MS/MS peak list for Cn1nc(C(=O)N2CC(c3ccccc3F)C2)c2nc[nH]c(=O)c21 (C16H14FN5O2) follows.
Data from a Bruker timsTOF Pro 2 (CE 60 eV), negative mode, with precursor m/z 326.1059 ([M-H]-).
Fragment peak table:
big peaks [above 30% of base peak]	147.0316 [C6H3N4O-] 120.0205 [C5H2N3O-]
mid-size peaks [5-30%]	134.0364 [C6H4N3O-]
small peaks [below 5%]	107.0258 204.0532 [C8H6N5O2-] 91.0303
